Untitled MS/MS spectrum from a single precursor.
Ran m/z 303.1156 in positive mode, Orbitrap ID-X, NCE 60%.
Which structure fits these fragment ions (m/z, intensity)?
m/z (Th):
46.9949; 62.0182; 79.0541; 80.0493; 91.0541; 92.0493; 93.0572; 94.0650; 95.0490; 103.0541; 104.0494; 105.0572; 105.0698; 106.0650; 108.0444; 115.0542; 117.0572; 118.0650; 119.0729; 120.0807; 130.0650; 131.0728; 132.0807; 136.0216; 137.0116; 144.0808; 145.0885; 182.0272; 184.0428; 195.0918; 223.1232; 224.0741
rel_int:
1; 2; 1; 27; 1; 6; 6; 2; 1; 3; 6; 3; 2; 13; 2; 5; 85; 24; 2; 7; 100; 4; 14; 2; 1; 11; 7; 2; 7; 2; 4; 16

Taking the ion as [M+H]+, the neutral mass is 303.1156 - 1.0073 = 302.1083 Da.
Entry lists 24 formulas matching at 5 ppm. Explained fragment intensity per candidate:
C16H18N2O2S -1.9 ppm, 100%
C14H12F2N6 -2.7 ppm, 96%
C9H15FN8OS +3.2 ppm, 92%
C9H18N8S2 -4.2 ppm, 92%
m/z 223.1232 cannot arise from C14H12F2N6, but from C16H18N2O2S it is readily C15H15N2+.
C16H18N2O2S explains the most fragment signal, so it is taken as the formula (-1.9 ppm, 9 rings plus double bonds).
Given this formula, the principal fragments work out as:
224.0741 C11H14NO2S+, loss of C5H5N
130.0650 C9H8N+, loss of C7H11NO2S
118.0650 C8H8N+, loss of C8H11NO2S
117.0572 C8H7N+, loss of C8H12NO2S
80.0493 C5H6N+, loss of C11H13NO2S
Match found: C16H18N2O2S / CS(=O)(=O)c1ccccc1N1CCCC1c1cccnc1
Other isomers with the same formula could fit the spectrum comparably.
